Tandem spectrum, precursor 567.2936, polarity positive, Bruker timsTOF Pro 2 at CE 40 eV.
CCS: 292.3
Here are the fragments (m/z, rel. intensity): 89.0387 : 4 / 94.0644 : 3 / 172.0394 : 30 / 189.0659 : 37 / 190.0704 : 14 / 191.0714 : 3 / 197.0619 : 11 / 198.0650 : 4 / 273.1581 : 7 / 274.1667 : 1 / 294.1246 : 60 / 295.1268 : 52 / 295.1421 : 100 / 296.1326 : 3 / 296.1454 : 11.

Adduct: [2M+Na]+
Precursor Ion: C32H40N4NaO4+
Formula: C16H20N2O2
Groups: amide; benzene ring; pyridine
Name: N-(3-methylpentan-3-yl)-1-oxo-1,2-dihydroisoquinoline-3-carboxamide
Smiles: c1(C(=O)NC(C)(CC)CC)cc2ccccc2c(=O)[nH]1
